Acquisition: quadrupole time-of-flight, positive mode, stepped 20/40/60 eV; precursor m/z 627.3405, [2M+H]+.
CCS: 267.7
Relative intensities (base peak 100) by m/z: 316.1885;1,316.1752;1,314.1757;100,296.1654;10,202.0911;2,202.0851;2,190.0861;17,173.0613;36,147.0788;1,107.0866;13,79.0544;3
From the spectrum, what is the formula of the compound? C19H23NO3. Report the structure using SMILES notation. Cc1cc2cc(C(=O)NCC34CCCC(C3)OC4)oc2cc1C. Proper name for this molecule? 5,6-dimethyl-N-({6-oxabicyclo[3.2.1]octan-1-yl}methyl)-1-benzofuran-2-carboxamide.
